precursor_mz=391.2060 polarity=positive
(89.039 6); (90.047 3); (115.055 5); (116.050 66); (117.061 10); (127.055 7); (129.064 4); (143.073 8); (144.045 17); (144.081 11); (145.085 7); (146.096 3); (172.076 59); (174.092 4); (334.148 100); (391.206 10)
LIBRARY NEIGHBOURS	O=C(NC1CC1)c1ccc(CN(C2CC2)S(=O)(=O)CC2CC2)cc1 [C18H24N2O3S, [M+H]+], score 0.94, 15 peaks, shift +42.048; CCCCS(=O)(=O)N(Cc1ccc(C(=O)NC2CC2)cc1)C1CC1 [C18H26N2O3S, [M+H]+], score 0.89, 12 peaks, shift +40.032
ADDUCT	[M+H]+
CANDIDATE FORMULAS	C11H26ClF3N10 (+1.2 ppm), C18H28F6O2 (-1.6 ppm), C20H35ClO3S (-2.1 ppm), C21H30N2O3S (+2.6 ppm); 80 CHNOPSFCl formulas within 10 ppm
FORMULA	C21H30N2O3S
SMILES	C(C1CCCCC1)S(=O)(=O)N(Cc1ccc(C(=O)NC2CC2)cc1)C1CC1
INSTRUMENT	Bruker timsTOF Pro 2
COLLISION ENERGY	20/40/60 eV combined
CCS	208.9
